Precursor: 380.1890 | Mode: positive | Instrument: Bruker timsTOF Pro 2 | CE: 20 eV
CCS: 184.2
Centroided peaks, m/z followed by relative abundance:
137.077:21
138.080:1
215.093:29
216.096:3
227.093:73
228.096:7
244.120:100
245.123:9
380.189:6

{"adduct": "[M+H]+", "formula": "C21H22FN5O", "smiles": "Cc1ccc2c(c1)c(=O)n(C)c1nnc(CNC(C)c3ccc(C)c(F)c3)n21"}
